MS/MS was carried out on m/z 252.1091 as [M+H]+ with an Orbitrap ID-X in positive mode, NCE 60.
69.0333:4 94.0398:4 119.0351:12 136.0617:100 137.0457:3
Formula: C10H13N5O3
Fragments: 136.0617 C5H6N5+, 119.0351 C5H3N4+, 69.0333 C4H5O+
Class: Purine nucleosides / Purine 3-deoxyribonucleosides
Np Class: Carbohydrates > Nucleosides
Name: Cordycepin
Smiles: Nc1ncnc2c1ncn2C1OC(CO)CC1O
